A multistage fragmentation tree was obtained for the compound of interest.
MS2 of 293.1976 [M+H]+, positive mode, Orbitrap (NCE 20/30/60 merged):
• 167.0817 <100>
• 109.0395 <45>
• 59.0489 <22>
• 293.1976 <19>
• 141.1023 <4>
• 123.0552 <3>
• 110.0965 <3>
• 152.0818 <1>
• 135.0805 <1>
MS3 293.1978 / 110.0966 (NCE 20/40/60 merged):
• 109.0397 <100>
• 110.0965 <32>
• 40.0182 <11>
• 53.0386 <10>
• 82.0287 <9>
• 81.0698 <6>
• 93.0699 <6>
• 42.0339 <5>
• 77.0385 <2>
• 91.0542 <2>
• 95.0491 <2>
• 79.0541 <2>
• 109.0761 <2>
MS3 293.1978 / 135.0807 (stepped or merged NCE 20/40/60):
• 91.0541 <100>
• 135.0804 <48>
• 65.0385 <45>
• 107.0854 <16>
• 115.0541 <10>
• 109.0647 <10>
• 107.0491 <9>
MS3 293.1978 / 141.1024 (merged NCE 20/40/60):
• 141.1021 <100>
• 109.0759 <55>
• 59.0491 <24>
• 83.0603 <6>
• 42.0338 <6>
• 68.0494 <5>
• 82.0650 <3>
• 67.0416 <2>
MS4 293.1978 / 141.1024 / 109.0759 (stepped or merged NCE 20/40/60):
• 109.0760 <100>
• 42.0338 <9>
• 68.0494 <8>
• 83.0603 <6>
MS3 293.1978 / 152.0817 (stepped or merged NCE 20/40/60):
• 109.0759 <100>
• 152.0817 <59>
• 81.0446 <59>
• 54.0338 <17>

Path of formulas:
C15H25N4O2+, minus C8H13N3O2 gives C7H12N+
C15H25N4O2+, minus C8H12N2O gives C7H13N2O+, minus CH4O gives C6H9N2+
C15H25N4O2+, minus C8H15NO gives C7H10N3O+
What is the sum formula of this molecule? C15H24N4O2. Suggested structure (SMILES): COCCn1ncc(C(=O)N2CC3CCCC3(N)C2)c1C.
